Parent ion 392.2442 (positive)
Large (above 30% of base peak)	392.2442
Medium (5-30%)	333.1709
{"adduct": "[M+H]+", "candidate_formulas": "C23H29N5O (-0.7 ppm), C12H31F2N7O5 (+3.7 ppm), C17H34ClN5O3 (+4.9 ppm), C21H34N3O2P (-5.0 ppm); 17 CHNOPSFCl formulas within 5 ppm", "formula": "C23H29N5O", "smiles": "Cc1ccc(-c2cc3c(N4CCC(C(=O)NC(C)C)CC4)nccn3n2)c(C)c1", "name": "1-[2-(2,4-DIMETHYLPHENYL)PYRAZOLO[1,5-A]PYRAZIN-4-YL]-N-(PROPAN-2-YL)PIPERIDINE-4-CARBOXAMIDE", "instrument": "Orbitrap ID-X", "collision_energy": "NCE 20%"}
